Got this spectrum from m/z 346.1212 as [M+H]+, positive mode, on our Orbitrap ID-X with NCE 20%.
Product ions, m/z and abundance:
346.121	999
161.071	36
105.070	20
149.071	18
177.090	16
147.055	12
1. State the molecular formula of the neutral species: C17H19N3O3S
2. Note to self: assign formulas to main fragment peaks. 161.071 C9H9N2O+
3. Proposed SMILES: c1cc(-c2ccc(CNS(=O)(=O)Cc3cccc(C)c3)o2)n(C)n1
